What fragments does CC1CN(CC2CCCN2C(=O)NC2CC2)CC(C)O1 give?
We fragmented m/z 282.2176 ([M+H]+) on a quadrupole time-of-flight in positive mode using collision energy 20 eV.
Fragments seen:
84.081	0.186 C5H10N+
167.119	0.252 C9H15N2O+
199.181	1.000 C11H23N2O+
225.160	0.051 C12H21N2O2+
282.218	0.527 C15H28N3O2+
Ion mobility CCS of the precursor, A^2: 168.4
